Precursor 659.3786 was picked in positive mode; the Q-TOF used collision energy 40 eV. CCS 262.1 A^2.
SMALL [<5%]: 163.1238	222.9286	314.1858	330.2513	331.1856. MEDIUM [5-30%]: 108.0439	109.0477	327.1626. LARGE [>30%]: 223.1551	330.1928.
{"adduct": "[2M+H]+", "formula": "C17H23N5O2", "smiles": "C1C(C2CC2)C(c2nc(COC)n[nH]2)CN1C(=O)c1cc[nH]c1C"}
